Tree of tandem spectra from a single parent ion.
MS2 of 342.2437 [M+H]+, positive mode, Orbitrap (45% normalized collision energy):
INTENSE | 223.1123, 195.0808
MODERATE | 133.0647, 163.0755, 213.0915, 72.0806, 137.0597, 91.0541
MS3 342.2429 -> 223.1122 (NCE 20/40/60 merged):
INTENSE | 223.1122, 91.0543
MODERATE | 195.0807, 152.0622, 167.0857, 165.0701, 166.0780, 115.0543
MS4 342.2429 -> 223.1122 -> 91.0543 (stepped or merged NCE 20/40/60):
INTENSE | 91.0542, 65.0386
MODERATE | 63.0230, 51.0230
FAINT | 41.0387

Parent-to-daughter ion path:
C22H32NO2+ -(C6H17NO)-> C16H15O+ -(C9H8O)-> C7H7+
FORMULA: C22H31NO2
CLASS: Benzene and substituted derivatives / Diphenylmethanes
NAME: Desfesoterodine
SMILES: CC(C)N(CCC(c1ccccc1)c1cc(CO)ccc1O)C(C)C
